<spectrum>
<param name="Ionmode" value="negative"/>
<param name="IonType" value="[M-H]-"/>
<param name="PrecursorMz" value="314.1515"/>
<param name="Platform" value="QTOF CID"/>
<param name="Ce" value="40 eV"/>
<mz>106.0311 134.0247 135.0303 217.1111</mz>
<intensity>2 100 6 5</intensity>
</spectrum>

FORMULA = C17H21N3O3
SMILES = Cc1nnc(COc2ccc(NC(=O)C3CCCCC3)cc2)o1
